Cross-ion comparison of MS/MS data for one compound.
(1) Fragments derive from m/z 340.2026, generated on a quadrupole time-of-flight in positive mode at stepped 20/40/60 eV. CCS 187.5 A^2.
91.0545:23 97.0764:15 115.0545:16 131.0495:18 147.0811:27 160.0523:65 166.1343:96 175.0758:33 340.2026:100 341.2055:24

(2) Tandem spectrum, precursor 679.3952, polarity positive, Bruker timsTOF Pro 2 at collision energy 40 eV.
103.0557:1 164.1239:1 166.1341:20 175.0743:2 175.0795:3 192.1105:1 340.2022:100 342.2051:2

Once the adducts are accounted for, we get 339.1953 from 340.2026 as [M+H]+, 339.1940 from 679.3952 as [2M+H]+.
{"formula": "C20H25N3O2", "fragments": "from the [2M+H]+ precursor, 340.2022 C20H26N3O2+, 166.1341 C9H16N3+", "smiles": "n1[nH]c(C)cc1C1CCCN(C(=O)C2CC2c2ccccc2OC)C1", "name": "1-[2-(2-methoxyphenyl)cyclopropanecarbonyl]-3-(5-methyl-1H-pyrazol-3-yl)piperidine"}
